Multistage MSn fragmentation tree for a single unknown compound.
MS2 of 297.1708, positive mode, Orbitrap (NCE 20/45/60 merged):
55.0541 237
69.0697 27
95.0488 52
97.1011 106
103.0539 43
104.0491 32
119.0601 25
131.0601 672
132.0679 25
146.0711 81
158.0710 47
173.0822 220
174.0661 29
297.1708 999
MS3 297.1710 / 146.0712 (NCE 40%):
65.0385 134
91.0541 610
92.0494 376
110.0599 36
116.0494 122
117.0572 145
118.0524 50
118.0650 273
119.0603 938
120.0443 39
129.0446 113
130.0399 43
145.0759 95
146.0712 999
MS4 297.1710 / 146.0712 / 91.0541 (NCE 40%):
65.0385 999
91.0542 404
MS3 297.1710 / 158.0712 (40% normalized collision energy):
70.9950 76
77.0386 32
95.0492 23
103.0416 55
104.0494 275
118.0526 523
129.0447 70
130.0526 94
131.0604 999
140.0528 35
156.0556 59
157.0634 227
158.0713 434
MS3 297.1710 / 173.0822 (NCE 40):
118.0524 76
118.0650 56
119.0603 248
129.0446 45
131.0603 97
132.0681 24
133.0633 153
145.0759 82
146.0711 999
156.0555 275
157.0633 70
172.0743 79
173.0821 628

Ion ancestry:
C17H21N4O+, minus C8H12O gives C9H9N4+
{"adduct": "[M+H]+", "formula": "C17H20N4O", "smiles": "[nH]1ncc2ccc(Cc3noc(C4CCCC4(C)C)n3)cc12"}
